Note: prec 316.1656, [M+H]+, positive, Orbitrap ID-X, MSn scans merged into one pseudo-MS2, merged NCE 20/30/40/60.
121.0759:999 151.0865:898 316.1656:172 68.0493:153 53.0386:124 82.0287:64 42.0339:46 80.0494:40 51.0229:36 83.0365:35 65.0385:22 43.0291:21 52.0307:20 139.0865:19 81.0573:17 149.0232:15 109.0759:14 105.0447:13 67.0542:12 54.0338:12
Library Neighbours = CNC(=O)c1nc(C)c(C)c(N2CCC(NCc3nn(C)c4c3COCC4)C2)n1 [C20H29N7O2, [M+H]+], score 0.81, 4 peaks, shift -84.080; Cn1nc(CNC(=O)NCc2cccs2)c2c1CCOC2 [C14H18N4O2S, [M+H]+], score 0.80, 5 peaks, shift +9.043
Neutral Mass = 315.1583
Formula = C17H21N3O3
Smiles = Cc1ccccc1OCC(=O)NCc1nn(C)c2c1COCC2
